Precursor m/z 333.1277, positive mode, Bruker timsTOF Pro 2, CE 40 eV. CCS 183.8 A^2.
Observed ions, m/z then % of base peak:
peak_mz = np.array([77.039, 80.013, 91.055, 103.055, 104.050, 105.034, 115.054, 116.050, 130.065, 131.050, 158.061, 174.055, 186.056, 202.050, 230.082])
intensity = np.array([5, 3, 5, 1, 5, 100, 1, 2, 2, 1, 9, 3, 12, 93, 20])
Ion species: [M+H]+
Formula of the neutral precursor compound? C17H20N2O3S
Top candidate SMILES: C1CN(Cc2oc(-c3ccccc3)nc2C(=O)OCC)CCS1
Compound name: ethyl 2-phenyl-5-[(thiomorpholin-4-yl)methyl]-1,3-oxazole-4-carboxylate
